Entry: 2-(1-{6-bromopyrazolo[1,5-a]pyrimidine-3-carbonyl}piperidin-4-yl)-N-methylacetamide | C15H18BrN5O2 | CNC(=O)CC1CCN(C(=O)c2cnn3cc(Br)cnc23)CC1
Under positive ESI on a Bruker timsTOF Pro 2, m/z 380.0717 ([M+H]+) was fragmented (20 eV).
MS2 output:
# Big peaks, over 30%
223.9458,380.0717
# Mid-size peaks, 5 to 30%
139.1231,183.1135
# Small peaks, up to 5%
126.0914
CCS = 180.5
